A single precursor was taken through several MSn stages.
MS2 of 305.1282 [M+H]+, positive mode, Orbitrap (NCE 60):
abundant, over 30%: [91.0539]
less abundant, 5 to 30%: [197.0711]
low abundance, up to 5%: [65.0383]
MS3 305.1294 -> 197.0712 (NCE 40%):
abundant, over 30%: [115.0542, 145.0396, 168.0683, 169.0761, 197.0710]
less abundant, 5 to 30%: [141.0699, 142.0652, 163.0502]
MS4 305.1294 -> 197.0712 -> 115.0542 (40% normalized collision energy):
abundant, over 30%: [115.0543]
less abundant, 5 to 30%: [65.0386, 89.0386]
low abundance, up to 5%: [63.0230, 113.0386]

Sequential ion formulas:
C19H17N2O2+ -(C7H8O)-> C12H9N2O+
formula: C19H16N2O2
class: Indazoles
smiles: OCc1ccc(-c2nn(Cc3ccccc3)c3ccccc23)o1
name: yc-1
